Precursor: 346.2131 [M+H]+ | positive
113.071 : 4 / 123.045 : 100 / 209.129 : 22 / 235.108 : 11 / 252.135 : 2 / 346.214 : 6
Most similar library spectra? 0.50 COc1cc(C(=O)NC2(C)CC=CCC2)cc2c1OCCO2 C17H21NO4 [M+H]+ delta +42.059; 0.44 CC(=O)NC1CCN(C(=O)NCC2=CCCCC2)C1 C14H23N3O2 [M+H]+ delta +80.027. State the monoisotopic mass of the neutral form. 345.2052. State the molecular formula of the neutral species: C19H27N3O3. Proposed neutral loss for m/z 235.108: C7H13N. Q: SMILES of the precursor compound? Cc1cc(C(=O)N2CCN(C(=O)NC3CC3C3CCC3)CC2)c(C)o1. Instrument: Bruker timsTOF Pro 2. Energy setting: 20 eV. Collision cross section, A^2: 188.3.
